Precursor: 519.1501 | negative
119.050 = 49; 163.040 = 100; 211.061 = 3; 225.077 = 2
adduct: [M-H]-
formula: C25H28O12
class: Phenylpropanoids and polyketides > Tannins > Hydrolyzable tannins
smiles: COc1cc(C(=O)OCC2OC(Oc3ccccc3C=CC(=O)O)C(O)C(O)C2O)cc(OC)c1OC
instrument: Orbitrap ID-X
collision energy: NCE 30%
